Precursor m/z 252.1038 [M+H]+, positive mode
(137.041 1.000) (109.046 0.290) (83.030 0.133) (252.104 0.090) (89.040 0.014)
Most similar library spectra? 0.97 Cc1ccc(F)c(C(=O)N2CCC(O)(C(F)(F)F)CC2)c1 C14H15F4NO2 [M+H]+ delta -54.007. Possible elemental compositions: C10H15F2NO4 (-1.6 ppm), C13H14FNO3 (+3.0 ppm), C7H15FN5O2P (+7.1 ppm), C16H13NO2 (+7.5 ppm), C8H14F5NO2 (+8.2 ppm); 15 CHNOPSFCl formulas within 10 ppm. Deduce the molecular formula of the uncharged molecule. C13H14FNO3. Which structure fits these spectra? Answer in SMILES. Cc1ccc(C(=O)N2CCC(C(=O)O)C2)c(F)c1. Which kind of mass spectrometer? Bruker timsTOF Pro 2. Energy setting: stepped 20/40/60 eV. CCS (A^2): 153.0.
